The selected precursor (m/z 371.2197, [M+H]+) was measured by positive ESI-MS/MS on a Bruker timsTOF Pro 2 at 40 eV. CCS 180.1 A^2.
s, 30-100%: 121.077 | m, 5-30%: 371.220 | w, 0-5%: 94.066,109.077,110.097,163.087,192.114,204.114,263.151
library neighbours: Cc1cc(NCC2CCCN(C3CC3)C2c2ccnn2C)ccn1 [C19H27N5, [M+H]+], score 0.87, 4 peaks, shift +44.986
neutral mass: 370.2117
candidate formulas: C14H29F3N6S (-0.6 ppm), C19H26N6O2 (+1.9 ppm), C18H36ClFO2S (+4.2 ppm), C14H32FN4O4P (-5.7 ppm), C17H36Cl2N2O2 (-8.0 ppm); 50 CHNOPSFCl formulas within 10 ppm
formula: C19H26N6O2
fragments: 263.151 C13H19N4O2+, 204.114 C11H14N3O+, 192.114 C10H14N3O+, 121.077 C7H9N2+
smiles: CN(CCC(=O)N1CCC(C2CC2)C1c1n[nH]c(=O)n1C)c1ccncc1
